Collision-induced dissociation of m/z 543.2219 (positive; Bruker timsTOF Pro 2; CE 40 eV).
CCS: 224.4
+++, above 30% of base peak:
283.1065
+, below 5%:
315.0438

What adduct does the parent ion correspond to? [2M+Na]+
Anyone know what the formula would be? C14H16N2O3
Elemental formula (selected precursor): C28H32N4NaO6+
Key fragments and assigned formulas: 283.1065 C14H16N2NaO3+
